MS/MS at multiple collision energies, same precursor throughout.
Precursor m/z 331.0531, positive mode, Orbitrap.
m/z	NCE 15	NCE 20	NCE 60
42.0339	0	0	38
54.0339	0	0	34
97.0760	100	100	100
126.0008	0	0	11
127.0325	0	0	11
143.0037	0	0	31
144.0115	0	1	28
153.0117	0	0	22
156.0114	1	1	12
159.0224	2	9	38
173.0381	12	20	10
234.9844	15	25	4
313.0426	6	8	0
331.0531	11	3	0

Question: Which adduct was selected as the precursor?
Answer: [M+H]+
Question: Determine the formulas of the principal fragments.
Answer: 234.9844 C6H7N2O4S2+, 173.0381 C6H9N2O2S+, 159.0224 C5H7N2O2S+, 156.0114 C6H6NO2S+, 153.0117 C6H5N2OS+, 144.0115 C5H6NO2S+, 143.0037 C5H5NO2S+, 127.0325 C5H7N2S+
Question: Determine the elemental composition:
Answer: C11H14N4O4S2
Question: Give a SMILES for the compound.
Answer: Cc1n[nH]c(C)c1S(=O)(=O)NCCc1nc(C(=O)O)cs1
